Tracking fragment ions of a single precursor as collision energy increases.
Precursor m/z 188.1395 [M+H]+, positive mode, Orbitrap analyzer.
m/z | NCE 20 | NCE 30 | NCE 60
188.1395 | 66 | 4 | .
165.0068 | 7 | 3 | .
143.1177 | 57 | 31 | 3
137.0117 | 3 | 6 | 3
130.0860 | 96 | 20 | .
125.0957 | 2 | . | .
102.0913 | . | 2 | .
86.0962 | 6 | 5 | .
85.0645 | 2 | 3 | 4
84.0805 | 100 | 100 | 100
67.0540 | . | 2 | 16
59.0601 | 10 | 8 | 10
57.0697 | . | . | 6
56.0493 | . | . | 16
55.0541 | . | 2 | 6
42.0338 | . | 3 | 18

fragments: 143.1177 C7H15N2O+; 130.0860 C6H12NO2+; 84.0805 C5H10N+; 67.0540 C5H7+; 59.0601 C2H7N2+; 56.0493 C3H6N+; 42.0338 C2H4N+
formula: C8H17N3O2
smiles: CC(N)=NCCCCC(N)C(=O)O
